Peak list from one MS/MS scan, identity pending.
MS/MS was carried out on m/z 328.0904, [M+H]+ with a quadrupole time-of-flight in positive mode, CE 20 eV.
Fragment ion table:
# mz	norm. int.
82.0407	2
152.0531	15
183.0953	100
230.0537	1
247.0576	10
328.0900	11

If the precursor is [M+H]+, then M = 328.0904 - 1.0073 = 327.0831 Da.
Searched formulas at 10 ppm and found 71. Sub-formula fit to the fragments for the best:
C14H12F3N3O3 +0.1 ppm, 100%
C12H17N5O2S2 +2.3 ppm, 100%
C10H14N7O4P -4.2 ppm, 100%
C11H13N5O7 +5.0 ppm, 100%
C12H17N5O2S2 and C11H13N5O7 tie on the fragments. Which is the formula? C12H17N5O2S2 (+2.3 ppm, RDBE 7).
Fragment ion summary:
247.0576 C9H15N2O2S2+, loss of C3H3N3
183.0953 C9H15N2S+, loss of C3H3N3O2S
152.0531 C8H10NS+, loss of C4H8N4O2S
Likely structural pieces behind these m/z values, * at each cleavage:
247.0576 *S(=O)(=O)N(C)C1CCCc2nc(C)sc21
183.0953 *N(C)C1CCCc2nc(C)sc21
152.0531 *C1CCCc2nc(C)sc21
Annotation: Cc1nc2c(s1)C(N(C)S(=O)(=O)c1cn(C)nn1)CCC2, C12H17N5O2S2
